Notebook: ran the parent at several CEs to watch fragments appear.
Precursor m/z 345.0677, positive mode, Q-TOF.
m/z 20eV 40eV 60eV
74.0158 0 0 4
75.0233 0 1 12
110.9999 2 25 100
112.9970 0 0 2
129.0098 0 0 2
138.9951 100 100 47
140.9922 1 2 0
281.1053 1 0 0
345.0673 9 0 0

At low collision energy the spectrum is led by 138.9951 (C7H4ClO+); at high energy, 110.9999 (C6H4Cl+) takes over.
ADDUCT	[M+H]+
FRAGMENTS	138.9951 C7H4ClO+, 110.9999 C6H4Cl+, 75.0233 C6H3+
FORMULA	C14H17ClN2O4S
SMILES	N1(S(=O)(=O)C2COC2)CCN(C(=O)c2ccc(Cl)cc2)CC1
